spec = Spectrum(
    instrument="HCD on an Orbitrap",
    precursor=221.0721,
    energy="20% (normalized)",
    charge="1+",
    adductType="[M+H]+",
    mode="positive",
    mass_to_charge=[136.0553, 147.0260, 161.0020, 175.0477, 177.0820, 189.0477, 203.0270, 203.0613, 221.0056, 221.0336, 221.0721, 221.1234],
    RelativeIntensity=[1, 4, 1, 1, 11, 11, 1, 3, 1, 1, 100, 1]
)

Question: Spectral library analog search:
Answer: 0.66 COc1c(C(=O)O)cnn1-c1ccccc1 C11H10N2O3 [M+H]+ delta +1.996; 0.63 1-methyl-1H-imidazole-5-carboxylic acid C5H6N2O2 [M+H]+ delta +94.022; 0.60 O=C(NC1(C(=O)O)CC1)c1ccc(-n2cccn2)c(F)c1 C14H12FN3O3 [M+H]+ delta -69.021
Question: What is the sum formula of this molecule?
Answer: C11H9FN2O2
Question: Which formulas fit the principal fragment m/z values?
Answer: 203.0613 C11H8FN2O+, 177.0820 C10H10FN2+
Question: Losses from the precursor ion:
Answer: H2O (water) to 203.0613, CO2 (carbon dioxide) to 177.0820
Question: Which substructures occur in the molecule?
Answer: carboxylic acid, benzene ring, pyrazole, aryl fluoride
Question: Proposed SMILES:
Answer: Cc1nn(-c2cccc(F)c2)cc1C(=O)O
Question: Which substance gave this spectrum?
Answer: 1-(3-fluorophenyl)-3-methyl-1H-pyrazole-4-carboxylic acid
